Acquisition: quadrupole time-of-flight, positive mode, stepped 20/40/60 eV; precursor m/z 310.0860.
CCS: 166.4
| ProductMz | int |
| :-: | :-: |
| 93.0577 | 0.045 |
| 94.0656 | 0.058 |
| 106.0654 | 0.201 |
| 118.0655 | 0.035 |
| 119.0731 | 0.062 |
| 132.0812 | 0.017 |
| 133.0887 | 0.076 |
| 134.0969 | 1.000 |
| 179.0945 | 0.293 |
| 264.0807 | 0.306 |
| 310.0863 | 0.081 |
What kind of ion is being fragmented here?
[M+H]+
Which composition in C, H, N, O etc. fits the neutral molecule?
C13H15N3O4S
Ion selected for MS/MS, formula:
C13H16N3O4S+
Predicted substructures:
carboxylic acid, aniline nitrogen, sulfonamide, benzene ring, imidazole
Tentative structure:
CC(C)(C(=O)O)c1ccc(NS(=O)(=O)c2cnc[nH]2)cc1
